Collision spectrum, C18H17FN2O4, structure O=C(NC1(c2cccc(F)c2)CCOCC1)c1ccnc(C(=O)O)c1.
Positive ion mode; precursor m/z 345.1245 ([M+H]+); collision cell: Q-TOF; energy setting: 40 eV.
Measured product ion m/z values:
121.0402 100 C6H5N2O+
149.0354 30
179.0868 30 C11H12FO+
228.0831 26
149.0768 23 C10H10F+
161.0766 22 C11H10F+
109.0458 19 C7H6F+
78.0350 17
139.0508 10 C6H7N2O2+
146.0529 9 C10H7F+
135.0602 8 C9H8F+
123.0618 8 C8H8F+
